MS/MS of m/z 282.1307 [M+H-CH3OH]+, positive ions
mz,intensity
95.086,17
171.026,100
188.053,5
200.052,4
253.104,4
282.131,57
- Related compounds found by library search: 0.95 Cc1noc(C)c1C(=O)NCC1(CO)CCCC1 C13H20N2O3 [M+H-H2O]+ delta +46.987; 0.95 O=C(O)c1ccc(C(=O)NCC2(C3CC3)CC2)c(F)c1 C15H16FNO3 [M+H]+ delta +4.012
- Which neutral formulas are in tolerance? C9H21F2N7OS (0.0 ppm), C16H21F2NO3 (+2.2 ppm), C13H28ClNO3S (+5.7 ppm), C19H20FNO2 (+5.8 ppm); 28 CHNOPSFCl formulas within 10 ppm
- Deduce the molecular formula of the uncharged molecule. C16H21F2NO3
- Fragment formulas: 253.104 C14H15F2O2+; 200.052 C9H8F2NO2+; 188.053 C8H8F2NO2+; 171.026 C8H5F2O2+; 95.086 C7H11+
- Note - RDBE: 6
- Putative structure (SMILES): COC1(C)CCCN(C(=O)c2cccc(OC(F)F)c2)CC1
- Name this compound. 1-[3-(difluoromethoxy)benzoyl]-4-methoxy-4-methylazepane
- MS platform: Bruker timsTOF Pro 2
- CE: 20 eV
- CCS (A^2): 161.1
